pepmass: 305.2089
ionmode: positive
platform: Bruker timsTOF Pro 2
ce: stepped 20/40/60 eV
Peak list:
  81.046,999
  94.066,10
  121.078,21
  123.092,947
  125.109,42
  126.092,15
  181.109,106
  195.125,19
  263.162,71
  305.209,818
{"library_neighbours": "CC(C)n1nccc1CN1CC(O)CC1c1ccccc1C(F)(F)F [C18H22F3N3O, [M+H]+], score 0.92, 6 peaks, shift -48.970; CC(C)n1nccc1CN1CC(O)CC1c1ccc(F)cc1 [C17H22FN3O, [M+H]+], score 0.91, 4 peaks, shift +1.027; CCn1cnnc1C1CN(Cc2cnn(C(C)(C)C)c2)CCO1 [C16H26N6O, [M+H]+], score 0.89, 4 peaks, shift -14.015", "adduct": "[M+H]+", "formula": "C15H24N6O", "smiles": "COC1CN(Cc2ccnn2C(C)C)CC1c1cn(C)nn1"}
